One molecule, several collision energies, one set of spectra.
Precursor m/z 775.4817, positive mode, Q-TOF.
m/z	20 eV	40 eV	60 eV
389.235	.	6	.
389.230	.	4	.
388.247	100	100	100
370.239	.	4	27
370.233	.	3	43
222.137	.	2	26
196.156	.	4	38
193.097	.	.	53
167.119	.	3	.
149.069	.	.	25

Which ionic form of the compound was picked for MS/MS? [2M+H]+
What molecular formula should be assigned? C19H29N7O2
Tentative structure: N1(C(=O)c2c3c(nn2C)C(C)OC(C)C3)CCC(c2nc(N(C)C)n[nH]2)CC1
